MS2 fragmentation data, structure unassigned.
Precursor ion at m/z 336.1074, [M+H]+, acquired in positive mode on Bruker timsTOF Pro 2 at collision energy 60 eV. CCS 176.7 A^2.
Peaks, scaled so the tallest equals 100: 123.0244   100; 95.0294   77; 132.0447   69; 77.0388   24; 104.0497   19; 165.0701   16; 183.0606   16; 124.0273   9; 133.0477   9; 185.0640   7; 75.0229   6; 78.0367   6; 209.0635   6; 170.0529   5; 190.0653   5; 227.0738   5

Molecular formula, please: C17H18FNO3S
What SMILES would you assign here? S(=O)(=O)(Cc1cccc(NC(=O)c2cccc(F)c2)c1)C(C)C
